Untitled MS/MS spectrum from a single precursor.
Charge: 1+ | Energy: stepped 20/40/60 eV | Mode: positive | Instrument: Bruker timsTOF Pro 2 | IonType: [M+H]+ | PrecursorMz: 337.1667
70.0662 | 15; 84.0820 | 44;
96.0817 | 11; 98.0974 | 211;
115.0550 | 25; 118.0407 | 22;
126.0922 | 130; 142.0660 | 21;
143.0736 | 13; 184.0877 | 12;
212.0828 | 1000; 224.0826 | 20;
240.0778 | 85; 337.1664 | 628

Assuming [M+H]+, subtracting the adduct gives 337.1667 - 1.0073 = 336.1594 Da for the neutral.
Accurate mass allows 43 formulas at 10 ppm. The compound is C19H20N4O2 (+2.4 ppm, 12 rings plus double bonds).
Top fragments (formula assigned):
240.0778 C13H10N3O2+, loss of C6H11N
212.0828 C12H10N3O+, loss of C7H11NO
98.0974 C6H12N+, loss of C13H9N3O2
84.0820 C5H10N+, loss of C14H11N3O2; tetrahydropyridinium (piperidine type)
Candidate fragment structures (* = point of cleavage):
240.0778 *c1nc(-c2ccc(Oc3ccccc3)nc2)no1
98.0974 *C1CCCN(C)C1
Conclusion: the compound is CN1CCCC(c2nc(-c3ccc(Oc4ccccc4)nc3)no2)C1, formula C19H20N4O2.
